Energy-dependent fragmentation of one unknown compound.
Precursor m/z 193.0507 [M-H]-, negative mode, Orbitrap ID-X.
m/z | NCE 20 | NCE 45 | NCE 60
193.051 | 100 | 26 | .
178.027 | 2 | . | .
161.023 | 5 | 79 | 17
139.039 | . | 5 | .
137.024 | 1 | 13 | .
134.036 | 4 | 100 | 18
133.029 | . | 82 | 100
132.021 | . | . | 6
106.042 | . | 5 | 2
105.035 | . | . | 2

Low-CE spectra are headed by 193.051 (C10H9O4-); high-CE spectra are headed by 133.029 (C8H5O2-).
List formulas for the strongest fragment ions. 161.023 C9H5O3-; 134.036 C8H6O2-; 133.029 C8H5O2-. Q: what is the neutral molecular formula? C10H10O4. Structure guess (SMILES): c1(O)cc(C=CC(=O)OC)ccc1O. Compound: Methyl caffeate.
